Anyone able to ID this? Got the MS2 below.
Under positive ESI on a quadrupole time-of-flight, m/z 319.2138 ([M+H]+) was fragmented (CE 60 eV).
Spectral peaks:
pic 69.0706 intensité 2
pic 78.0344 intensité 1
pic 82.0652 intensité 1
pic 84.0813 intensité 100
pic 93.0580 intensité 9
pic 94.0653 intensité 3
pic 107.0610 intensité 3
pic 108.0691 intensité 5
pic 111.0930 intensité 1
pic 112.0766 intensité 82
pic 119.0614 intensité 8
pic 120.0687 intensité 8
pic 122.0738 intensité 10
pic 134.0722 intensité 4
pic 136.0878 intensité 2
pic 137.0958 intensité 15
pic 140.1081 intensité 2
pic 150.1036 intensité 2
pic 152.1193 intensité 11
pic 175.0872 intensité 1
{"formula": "C17H26N4O2", "smiles": "C(=O)(CC)N1CCCC(C(=O)N(C)c2cccnc2N(C)C)C1"}
